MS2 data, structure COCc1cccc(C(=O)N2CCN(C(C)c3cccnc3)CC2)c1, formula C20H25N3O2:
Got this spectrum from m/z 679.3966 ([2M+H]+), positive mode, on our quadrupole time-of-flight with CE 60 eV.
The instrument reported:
106.0657 ... 48 | 108.0810 ... 33 | 119.0504 ... 4 | 121.0544 ... 2 | 149.0614 ... 100 | 150.0690 ... 5 | 235.1447 ... 7 | 235.1477 ... 8 | 308.1779 ... 8
